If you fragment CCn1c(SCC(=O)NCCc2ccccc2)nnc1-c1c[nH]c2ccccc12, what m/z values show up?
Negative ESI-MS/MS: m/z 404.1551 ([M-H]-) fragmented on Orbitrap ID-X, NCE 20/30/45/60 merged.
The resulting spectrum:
tall, above 30% of base peak:
141.0456 211.0985 242.0631 404.1549
medium, 5-30%:
57.9752 214.0319 241.0555
short, below 5%:
227.0396
